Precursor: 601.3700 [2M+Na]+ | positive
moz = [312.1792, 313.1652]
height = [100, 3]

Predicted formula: C15H23N5O. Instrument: Bruker timsTOF Pro 2. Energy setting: 60 eV. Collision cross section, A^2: 290.0.
